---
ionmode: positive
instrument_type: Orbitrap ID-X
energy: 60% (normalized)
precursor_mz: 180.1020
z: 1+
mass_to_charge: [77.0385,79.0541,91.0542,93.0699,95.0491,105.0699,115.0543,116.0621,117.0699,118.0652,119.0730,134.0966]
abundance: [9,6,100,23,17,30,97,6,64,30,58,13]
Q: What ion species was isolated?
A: [M+H]+
Q: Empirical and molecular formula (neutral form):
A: C10H13NO2
Q: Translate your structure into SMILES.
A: Cc1ccccc1CC(N)C(=O)O
Q: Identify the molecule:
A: 2-Amino-3-(o-tolyl)propanoic acid
